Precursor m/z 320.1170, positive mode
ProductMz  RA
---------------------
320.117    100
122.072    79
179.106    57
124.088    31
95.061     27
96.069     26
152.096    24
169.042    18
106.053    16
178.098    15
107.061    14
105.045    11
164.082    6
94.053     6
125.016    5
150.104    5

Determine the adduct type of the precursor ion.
[M+H]+
What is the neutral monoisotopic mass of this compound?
319.1088
Empirical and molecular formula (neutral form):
C16H18ClN3O2
What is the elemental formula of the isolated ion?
C16H19ClN3O2+
Main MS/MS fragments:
169.042 C9H10ClO+, 124.088 C6H10N3+, 122.072 C6H8N3+, 96.069 C5H8N2+, 95.061 C5H7N2+
Predicted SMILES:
Cc1cc(Cl)ccc1OC(C)C(=O)N1CCc2[nH]ncc2C1
MS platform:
Bruker timsTOF Pro 2
Which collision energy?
stepped 20/40/60 eV
Collision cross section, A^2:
169.7
